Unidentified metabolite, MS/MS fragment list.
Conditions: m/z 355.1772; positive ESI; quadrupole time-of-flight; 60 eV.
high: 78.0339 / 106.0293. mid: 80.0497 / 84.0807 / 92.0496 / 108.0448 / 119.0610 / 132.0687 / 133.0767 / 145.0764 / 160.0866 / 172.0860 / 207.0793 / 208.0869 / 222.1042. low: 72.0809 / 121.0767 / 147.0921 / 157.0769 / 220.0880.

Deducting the [M+H]+ adduct from the precursor gives 355.1772 - 1.0073 = 354.1699 Da.
The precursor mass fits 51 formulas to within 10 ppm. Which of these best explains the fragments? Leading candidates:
C12H22N10OS +0.1 ppm, 92%
C19H22N4O3 +2.1 ppm, 98%
C17H27N2O4P -2.6 ppm, 98%
C18H27ClN2O3 -3.1 ppm, 94%
C12H19FN10O2 +6.4 ppm, 96%
Rather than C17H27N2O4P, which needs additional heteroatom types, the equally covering C19H22N4O3 is selected (+2.1 ppm, RDBE 11).
Observed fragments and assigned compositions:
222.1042 C14H12N3+, loss of C5H11NO3
208.0869 C13H10N3+, loss of C6H13NO3
145.0764 C9H9N2+, loss of C10H14N2O3
133.0767 C8H9N2+, loss of C11H14N2O3
119.0610 C7H7N2+, loss of C12H16N2O3
108.0448 C6H6NO+, loss of C13H17N3O2
106.0293 C6H4NO+, loss of C13H19N3O2
92.0496 C6H6N+, loss of C13H17N3O3
78.0339 C5H4N+, loss of C14H19N3O3
Final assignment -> 5-{[2-(4-ethylpiperazin-1-yl)phenyl]carbamoyl}pyridine-2-carboxylic acid, C19H22N4O3, CCN1CCN(c2ccccc2NC(=O)c2ccc(C(=O)O)nc2)CC1
